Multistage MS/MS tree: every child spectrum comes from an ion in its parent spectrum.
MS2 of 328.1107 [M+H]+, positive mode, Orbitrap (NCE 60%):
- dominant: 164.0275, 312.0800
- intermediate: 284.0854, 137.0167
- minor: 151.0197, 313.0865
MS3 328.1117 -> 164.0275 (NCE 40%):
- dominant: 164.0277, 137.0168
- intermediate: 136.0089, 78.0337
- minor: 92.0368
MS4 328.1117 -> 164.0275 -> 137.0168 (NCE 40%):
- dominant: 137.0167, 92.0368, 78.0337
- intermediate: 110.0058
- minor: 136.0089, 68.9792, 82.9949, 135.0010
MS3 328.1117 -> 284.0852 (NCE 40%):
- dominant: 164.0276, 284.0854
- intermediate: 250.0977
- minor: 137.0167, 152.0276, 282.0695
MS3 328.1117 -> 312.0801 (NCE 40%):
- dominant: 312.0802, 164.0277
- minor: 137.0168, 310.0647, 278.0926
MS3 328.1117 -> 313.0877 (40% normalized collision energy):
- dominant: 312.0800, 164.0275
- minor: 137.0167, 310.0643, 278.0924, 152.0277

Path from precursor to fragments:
C17H18N3O2S+ -(C10H12O2)-> C7H6N3S+ -(CHN)-> C6H5N2S+
C17H18N3O2S+ -(C2H4O)-> C15H14N3OS+
C17H18N3O2S+ -(CH4)-> C16H14N3O2S+
C17H18N3O2S+ -(CH3)-> C16H15N3O2S+
Question: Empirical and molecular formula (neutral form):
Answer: C17H17N3O2S
Question: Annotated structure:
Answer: COc1cc2c(cc1OC)CN(c1nc3cnccc3s1)CC2
Question: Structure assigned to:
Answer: 6,7-dimethoxy-2-{[1,3]thiazolo[4,5-c]pyridin-2-yl}-1,2,3,4-tetrahydroisoquinoline
